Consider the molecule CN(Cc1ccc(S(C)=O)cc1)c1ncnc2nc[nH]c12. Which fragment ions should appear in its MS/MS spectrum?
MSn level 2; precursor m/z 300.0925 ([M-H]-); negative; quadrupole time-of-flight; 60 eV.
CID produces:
30-100%:
117.0201 146.0476 119.0353 144.0312 118.0281
5-30%:
238.0742 90.0098 145.0396 222.0549 223.0621 92.0264
0-5%:
134.0062
